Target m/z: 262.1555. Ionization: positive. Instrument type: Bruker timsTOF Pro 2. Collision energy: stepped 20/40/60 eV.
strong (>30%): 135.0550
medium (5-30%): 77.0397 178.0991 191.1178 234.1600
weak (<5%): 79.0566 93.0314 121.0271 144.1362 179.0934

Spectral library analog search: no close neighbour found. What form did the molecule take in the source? [M+H-NH3]+. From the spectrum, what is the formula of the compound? C14H22N4O2. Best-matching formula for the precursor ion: C14H20N3O2+. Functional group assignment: amide; pyrazole. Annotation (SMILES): n1(C(C)(C)C)nc(C2CC2)cc1C(=O)NC(C)C(N)=O.
